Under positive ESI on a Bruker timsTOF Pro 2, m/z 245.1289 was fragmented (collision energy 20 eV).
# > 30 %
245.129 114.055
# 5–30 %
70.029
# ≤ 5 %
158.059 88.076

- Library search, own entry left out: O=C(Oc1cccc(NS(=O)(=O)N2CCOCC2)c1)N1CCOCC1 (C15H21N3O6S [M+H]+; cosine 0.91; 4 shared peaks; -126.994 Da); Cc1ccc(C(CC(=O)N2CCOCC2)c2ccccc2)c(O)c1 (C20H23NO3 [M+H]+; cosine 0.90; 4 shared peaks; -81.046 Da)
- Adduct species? [M+H]+
- Molecular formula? C14H16N2O2
- Assign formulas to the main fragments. 70.029 C3H4NO+
- SMILES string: COc1ccc2c(c1)CCN2C(=O)C(C)(C)C#N
- Which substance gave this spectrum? 3-(5-methoxy-2,3-dihydro-1H-indol-1-yl)-2,2-dimethyl-3-oxopropanenitrile
